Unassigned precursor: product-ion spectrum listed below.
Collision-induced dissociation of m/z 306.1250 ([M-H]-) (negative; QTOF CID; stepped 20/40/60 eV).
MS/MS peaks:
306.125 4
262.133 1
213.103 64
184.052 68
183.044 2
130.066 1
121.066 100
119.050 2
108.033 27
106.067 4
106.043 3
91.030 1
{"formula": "C18H17N3O2", "smiles": "C(=O)(Nc1cccnc1Oc1cccc(C)c1C)c1ccc[nH]1"}
